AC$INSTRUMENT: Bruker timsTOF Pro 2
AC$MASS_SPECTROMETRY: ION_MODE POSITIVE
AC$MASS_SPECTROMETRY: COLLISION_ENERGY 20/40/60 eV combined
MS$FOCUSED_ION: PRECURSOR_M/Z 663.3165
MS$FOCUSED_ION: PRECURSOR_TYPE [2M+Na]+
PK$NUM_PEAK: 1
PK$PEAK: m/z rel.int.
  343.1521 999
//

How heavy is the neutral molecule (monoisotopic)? 320.1637. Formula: C19H20N4O. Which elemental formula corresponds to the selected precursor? C38H40N8NaO2+. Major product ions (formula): 343.1521 C19H20N4NaO+. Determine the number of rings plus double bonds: 12.
